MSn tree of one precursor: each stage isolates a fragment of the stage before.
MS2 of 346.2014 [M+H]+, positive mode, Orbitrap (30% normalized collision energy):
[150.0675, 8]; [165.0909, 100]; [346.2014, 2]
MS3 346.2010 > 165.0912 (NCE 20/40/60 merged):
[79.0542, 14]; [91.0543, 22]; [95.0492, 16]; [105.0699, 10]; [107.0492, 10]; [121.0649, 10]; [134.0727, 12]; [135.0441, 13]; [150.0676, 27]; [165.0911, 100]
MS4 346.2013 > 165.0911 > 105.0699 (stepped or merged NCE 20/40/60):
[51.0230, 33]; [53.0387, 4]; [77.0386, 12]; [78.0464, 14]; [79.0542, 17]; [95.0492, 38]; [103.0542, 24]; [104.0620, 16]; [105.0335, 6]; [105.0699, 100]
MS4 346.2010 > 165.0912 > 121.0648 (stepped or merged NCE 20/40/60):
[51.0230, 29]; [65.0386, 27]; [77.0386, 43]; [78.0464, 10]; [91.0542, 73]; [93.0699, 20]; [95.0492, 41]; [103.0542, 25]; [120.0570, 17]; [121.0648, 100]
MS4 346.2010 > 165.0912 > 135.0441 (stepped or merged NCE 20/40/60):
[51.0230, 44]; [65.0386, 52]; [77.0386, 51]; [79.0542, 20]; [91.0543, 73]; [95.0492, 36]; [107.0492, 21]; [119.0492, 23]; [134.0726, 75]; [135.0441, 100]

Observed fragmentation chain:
C20H28NO4+ -(C10H15NO2)-> C10H13O2+ -(C2H4O2)-> C8H9+
C20H28NO4+ -(C10H15NO2)-> C10H13O2+ -(C2H4O)-> C8H9O+
C20H28NO4+ -(C10H15NO2)-> C10H13O2+ -(C2H6)-> C8H7O2+
Q: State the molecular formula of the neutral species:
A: C20H27NO4
Q: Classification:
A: Benzenoids > Benzene and substituted derivatives > Methoxybenzenes
Q: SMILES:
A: COc1ccc(CCNCC(O)COc2cccc(C)c2)cc1OC
Q: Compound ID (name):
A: Bevantolol
